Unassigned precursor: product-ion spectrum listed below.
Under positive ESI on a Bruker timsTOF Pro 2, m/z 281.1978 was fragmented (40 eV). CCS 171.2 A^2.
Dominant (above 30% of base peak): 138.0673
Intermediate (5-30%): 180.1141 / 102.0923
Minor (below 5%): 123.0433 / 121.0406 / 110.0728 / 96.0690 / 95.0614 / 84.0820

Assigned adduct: [M+H]+. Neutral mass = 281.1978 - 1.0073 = 280.1905 Da.
How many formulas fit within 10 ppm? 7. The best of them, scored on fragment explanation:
C11H25FN4O3 -1.9 ppm, 98%
C14H24N4O2 +2.1 ppm, 100%
C12H29N2O3P -3.8 ppm, 98%
C9H25ClN8 +5.2 ppm, 91%
Tie-break: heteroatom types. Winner C14H24N4O2 (+2.1 ppm, RDBE 5); runner-up C11H25FN4O3 needs more element kinds.
Fragment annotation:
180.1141 C9H14N3O+, loss of C5H11NO
138.0673 C6H8N3O+, loss of C8H17NO
102.0923 C5H12NO+, loss of C9H13N3O
95.0614 C5H7N2+, loss of C9H18N2O2
84.0820 C5H10N+, loss of C9H15N3O2
For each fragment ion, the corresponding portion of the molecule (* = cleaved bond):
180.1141 *C(=O)Nc1c(C)nn(C(C)C)c1C
138.0673 *C(=O)Nc1c(C)nn(*)c1C
102.0923 *N1CCCC1CO
95.0614 *c1c(C)nn(*)c1C
Record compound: (2S)-N-[3,5-dimethyl-1-(propan-2-yl)-1H-pyrazol-4-yl]-2-(hydroxymethyl)pyrrolidine-1-carboxamide [C14H24N4O2] Cc1nn(C(C)C)c(C)c1NC(=O)N1CCCC1CO
